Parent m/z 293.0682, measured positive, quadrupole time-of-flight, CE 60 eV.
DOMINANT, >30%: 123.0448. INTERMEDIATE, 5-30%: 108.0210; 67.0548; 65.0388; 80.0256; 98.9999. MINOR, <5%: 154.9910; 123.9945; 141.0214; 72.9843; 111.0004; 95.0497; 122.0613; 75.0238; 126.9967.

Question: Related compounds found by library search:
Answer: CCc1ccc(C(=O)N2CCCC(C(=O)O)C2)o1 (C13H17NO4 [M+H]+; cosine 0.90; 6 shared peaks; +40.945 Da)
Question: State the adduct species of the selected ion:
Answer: [M+H]+
Question: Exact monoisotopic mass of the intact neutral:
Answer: 292.0615
Question: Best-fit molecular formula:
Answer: C14H13ClN2O3
Question: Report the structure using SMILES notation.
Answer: CCc1ccc(C(=O)Nc2ccc(C(N)=O)c(Cl)c2)o1
